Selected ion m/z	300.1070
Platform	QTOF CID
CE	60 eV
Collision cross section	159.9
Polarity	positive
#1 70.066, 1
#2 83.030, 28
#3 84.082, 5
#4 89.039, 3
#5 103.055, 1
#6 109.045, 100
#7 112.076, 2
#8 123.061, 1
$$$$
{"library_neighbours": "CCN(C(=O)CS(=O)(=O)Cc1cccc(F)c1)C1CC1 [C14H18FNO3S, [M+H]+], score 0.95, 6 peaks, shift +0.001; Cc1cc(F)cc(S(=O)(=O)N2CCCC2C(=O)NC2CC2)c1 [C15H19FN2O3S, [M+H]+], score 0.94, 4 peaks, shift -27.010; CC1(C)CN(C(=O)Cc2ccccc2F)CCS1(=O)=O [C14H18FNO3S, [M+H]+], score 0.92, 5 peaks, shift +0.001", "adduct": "[M+H]+", "neutral_mass": "299.0991", "formula": "C14H18FNO3S", "diagnostic_ions": "109.045 = fluorobenzyl; 84.082 = tetrahydropyridinium (piperidine type)", "smiles": "O=C(CS(=O)(=O)Cc1cccc(F)c1)N1CCCCC1", "name": "2-[(3-fluorophenyl)methanesulfonyl]-1-(piperidin-1-yl)ethan-1-one"}
